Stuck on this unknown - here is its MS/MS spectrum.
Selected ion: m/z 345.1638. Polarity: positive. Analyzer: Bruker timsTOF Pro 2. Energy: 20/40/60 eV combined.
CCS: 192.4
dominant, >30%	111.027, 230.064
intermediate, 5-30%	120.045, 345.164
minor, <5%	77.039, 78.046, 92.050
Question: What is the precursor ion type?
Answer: [M+H]+
Question: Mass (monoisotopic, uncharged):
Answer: 344.1558
Question: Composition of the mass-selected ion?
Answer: C19H25N2O2S+
Question: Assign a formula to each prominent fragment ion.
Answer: 230.064 C13H12NOS+, 120.045 C7H6NO+, 111.027 C6H7S+
Question: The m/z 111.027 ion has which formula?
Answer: C6H7S+
Question: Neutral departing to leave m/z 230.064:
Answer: C6H13NO
Question: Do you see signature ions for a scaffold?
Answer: 77.039 = phenyl
Question: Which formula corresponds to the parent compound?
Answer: C19H24N2O2S
Question: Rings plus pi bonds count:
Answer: 9
Question: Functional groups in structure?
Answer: amide, aniline nitrogen, benzene ring, thiophene
Question: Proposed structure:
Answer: Cc1sccc1CNc1ccc(C(=O)N(C)C2CCOCC2)cc1
